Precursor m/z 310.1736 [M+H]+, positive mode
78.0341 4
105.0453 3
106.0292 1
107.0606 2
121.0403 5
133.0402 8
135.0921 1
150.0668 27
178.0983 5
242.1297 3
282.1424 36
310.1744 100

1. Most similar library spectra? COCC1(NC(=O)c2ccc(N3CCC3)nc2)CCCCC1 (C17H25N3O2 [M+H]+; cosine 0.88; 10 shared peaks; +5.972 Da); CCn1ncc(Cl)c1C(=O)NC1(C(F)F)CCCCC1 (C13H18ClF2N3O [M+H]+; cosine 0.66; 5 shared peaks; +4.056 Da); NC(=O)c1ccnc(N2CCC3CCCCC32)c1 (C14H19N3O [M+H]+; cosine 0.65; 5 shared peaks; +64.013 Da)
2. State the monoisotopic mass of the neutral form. 309.1653
3. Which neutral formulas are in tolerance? C15H26ClF2NO (-2.5 ppm), C16H21F2N3O (+3.4 ppm), C13H25F2N3OS (-7.5 ppm); 20 CHNOPSFCl formulas within 10 ppm
4. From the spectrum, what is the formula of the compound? C16H21F2N3O
5. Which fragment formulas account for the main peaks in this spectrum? 282.1424 C14H18F2N3O+; 178.0983 C9H12N3O+; 150.0668 C7H8N3O+; 133.0402 C7H5N2O+; 121.0403 C6H5N2O+; 78.0341 C5H4N+
6. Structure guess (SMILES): O=C(NC1(C(F)F)CCCCC1)c1ccc(N2CCC2)nc1
7. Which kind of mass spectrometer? Bruker timsTOF Pro 2
8. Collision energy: stepped 20/40/60 eV
9. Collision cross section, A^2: 179.0
